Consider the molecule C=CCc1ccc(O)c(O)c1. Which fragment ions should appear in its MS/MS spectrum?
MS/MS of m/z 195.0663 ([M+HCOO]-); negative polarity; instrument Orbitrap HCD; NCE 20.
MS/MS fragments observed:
mz <- c(41.0029, 73.0291, 121.0293, 151.0764, 177.0552, 195.0658)
intensity <- c(139, 498, 365, 67, 39, 1000)
